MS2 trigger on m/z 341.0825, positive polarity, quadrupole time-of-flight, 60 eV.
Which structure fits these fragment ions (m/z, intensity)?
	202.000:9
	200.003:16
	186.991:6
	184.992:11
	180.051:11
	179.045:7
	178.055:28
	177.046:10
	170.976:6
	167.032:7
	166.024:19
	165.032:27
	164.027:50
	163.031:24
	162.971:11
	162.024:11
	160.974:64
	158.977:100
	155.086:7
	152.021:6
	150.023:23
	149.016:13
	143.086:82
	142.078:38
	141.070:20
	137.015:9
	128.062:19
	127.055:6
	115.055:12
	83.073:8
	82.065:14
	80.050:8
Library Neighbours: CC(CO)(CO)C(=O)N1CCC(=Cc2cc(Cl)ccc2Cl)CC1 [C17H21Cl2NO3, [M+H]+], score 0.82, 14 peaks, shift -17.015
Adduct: [M+H]+
Candidate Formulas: C12H19ClFN2O4P (-0.8 ppm), C16H18Cl2N2O2 (+2.0 ppm), C11H17F5O4S (-4.6 ppm), C10H18FN4O4PS (-5.3 ppm), C11H15ClF6N2O (-7.3 ppm); 116 CHNOPSFCl formulas within 10 ppm
Formula: C16H18Cl2N2O2
Precursor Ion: C16H19Cl2N2O2+
Fragments: 178.055 C11H11Cl+, 143.086 C11H11+, 142.078 C11H10+
Smiles: CC(=O)NCC(=O)N1CCC(=Cc2cc(Cl)ccc2Cl)CC1
